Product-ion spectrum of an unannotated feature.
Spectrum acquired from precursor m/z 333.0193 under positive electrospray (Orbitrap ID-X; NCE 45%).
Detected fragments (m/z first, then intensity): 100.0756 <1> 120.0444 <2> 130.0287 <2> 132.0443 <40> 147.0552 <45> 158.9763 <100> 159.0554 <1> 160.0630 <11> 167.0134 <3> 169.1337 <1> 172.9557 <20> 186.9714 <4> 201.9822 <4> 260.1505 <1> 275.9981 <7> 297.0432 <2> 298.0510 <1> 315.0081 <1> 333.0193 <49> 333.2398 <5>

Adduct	[M+H]+
Neutral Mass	332.0119
Precursor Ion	C16H11Cl2N2O2+
Fragments	186.9714 C8H5Cl2O+, 172.9557 C7H3Cl2O+, 160.0630 C9H8N2O+, 158.9763 C7H5Cl2+, 147.0552 C8H7N2O+
Formula	C16H10Cl2N2O2
Rdbe	12
Groups	ketone, benzene ring, pyrimidine, aryl chloride
Smiles	O=C(Cn1cnc2ccccc2c1=O)c1ccc(Cl)c(Cl)c1
